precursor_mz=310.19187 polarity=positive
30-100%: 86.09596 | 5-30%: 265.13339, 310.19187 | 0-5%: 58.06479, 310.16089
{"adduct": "[M+H]+", "candidate_formulas": "C11H25ClFN7 (+0.6 ppm), C19H23N3O (+1.6 ppm), C16H24FN3O2 (-2.1 ppm); 8 CHNOPSFCl formulas within 5 ppm", "formula": "C19H23N3O", "fragments": "265.13339 C17H17N2O+; 86.09596 C5H12N+; 58.06479 C3H8N+", "diagnostic_ions": "58.06479 = dimethyliminium", "class": "Indazoles", "smiles": "c1(Cn2nc(OCCCN(C)C)c3ccccc32)ccccc1", "name": "Benzydamine", "instrument": "Orbitrap ID-X", "collision_energy": "20% (normalized)"}
